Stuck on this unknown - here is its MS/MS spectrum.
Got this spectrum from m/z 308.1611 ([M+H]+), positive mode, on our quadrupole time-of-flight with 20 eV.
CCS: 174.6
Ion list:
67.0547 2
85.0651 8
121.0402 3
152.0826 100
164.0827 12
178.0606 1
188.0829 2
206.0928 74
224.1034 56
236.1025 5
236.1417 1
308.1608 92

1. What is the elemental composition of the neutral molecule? C15H21N3O4
2. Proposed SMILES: N(C(=O)CCOC1CCOCC1)c1ccc(C(=O)NC)cn1
